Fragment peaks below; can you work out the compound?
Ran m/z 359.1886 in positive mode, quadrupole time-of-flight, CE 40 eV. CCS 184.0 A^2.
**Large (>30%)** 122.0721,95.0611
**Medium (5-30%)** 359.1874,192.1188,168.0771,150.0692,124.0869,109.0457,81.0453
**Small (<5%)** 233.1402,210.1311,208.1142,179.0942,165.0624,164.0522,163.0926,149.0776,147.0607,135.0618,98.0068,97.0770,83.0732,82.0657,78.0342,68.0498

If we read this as [M+H]+, the neutral should be 359.1886 - 1.0073 = 358.1813 Da.
Formula: C19H23FN4O2, +2.3 ppm, RDBE 10 (one of 61 candidates at 10 ppm).
Breaking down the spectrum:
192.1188 C12H15FN+, loss of C7H9N3O2
163.0926 C11H12F+, loss of C8H12N4O2
124.0869 C6H10N3+, loss of C13H14FNO2
109.0457 C7H6F+, loss of C12H18N4O2; fluorobenzyl
82.0657 C5H8N+, loss of C14H16FN3O2
Structure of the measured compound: {3-[(4-fluorophenyl)methyl]-1-[6-methyl-2-(methylamino)pyrimidine-4-carbonyl]pyrrolidin-3-yl}methanol, C19H23FN4O2, CNc1nc(C)cc(C(=O)N2CCC(CO)(Cc3ccc(F)cc3)C2)n1.
